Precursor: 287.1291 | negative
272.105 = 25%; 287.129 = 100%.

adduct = [M-H]-
formula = C17H20O4
fragments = 272.105 C16H16O4-
name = (R)-3-(3-(3,4-DIMETHOXYPHENYL)-1-HYDROXYPROPYL)PHENOL
smiles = COc1ccc(CCC(O)c2cccc(O)c2)cc1OC
instrument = Orbitrap ID-X
collision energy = NCE 20%
